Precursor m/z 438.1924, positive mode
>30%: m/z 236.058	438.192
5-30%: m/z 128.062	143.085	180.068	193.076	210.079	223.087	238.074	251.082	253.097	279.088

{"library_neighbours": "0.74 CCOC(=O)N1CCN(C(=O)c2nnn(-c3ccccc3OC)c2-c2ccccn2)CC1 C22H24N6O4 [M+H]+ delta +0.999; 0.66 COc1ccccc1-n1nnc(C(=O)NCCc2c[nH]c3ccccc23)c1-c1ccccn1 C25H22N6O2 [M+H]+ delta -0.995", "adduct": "[M+H]+", "formula": "C26H23N5O2", "fragments": "279.088 C15H11N4O2+, 143.085 C11H11+, 128.062 C10H8+", "smiles": "COc1ccccc1-n1nnc(C(=O)N2CC=C(c3ccccc3)CC2)c1-c1ccccn1", "instrument": "Orbitrap ID-X", "collision_energy": "merged NCE 15/20/30/60"}
